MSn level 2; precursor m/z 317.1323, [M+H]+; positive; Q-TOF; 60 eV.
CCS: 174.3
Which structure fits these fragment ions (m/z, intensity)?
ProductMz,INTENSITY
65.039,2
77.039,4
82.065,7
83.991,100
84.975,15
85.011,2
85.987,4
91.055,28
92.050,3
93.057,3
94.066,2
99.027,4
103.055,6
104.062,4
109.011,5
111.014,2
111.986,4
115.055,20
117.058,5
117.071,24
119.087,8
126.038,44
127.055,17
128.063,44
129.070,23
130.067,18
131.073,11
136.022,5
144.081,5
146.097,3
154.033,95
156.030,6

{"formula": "C17H20N2O2S", "smiles": "CC(C)c1nc(C(=O)N2CCc3ccccc3C2CO)cs1"}
